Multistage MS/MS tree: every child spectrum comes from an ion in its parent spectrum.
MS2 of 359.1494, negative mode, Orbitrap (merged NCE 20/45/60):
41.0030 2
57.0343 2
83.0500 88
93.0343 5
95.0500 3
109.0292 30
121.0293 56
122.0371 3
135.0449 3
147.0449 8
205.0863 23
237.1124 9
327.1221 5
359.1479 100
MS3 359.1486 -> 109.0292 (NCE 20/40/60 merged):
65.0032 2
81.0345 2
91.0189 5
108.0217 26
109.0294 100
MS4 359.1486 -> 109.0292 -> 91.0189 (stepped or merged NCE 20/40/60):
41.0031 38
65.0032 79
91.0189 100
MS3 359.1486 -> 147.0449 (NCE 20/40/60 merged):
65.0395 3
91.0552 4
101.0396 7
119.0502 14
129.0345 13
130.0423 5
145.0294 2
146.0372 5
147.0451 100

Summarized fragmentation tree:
C20H23O6- -(C14H18O4)-> C6H5O2- -(H2O)-> C6H3O-
C20H23O6- -(C11H16O4)-> C9H7O2-
{"adduct": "[M-H]-", "formula": "C20H24O6", "smiles": "COC(CCC(=O)CCc1ccc(O)c(O)c1)Cc1ccc(O)c(O)c1"}
